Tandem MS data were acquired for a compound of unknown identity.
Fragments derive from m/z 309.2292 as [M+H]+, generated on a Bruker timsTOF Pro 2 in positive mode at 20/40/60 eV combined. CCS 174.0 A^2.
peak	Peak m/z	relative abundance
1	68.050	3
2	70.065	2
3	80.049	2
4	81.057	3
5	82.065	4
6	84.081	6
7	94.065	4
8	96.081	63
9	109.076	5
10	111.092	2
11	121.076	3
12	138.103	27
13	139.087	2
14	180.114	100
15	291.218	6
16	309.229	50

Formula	C16H28N4O2
Groups	alcohol, secondary amine, tertiary amine, piperidine
Smiles	Cc1nc(CN2CCCC(NCC3(O)CCCCC3)C2)no1
